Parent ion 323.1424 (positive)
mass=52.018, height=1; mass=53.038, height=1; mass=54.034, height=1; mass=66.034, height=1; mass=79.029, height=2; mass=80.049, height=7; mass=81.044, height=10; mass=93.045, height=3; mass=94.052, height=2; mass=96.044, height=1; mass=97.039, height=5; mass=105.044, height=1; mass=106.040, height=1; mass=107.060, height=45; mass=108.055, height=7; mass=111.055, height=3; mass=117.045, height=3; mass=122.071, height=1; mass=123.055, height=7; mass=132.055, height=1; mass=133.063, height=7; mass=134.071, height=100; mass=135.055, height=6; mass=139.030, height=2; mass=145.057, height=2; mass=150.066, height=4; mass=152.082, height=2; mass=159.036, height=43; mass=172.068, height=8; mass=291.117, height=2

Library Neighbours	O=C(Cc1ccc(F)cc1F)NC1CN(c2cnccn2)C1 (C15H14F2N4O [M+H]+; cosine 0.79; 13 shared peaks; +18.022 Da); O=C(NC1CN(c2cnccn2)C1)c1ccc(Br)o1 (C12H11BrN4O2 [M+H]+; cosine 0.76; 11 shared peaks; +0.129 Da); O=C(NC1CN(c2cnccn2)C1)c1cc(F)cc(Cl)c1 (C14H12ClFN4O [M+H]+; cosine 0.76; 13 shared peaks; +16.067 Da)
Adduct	[M+H]+
Formula	C14H16F2N6O
Fragments	172.068 C7H8F2N3+, 159.036 C6H5F2N2O+, 134.071 C7H8N3+, 107.060 C6H7N2+, 81.044 C4H5N2+
Smiles	CN(C(=O)c1cn(C)nc1C(F)F)C1CN(c2cnccn2)C1
Instrument	Orbitrap ID-X
Collision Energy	NCE 60
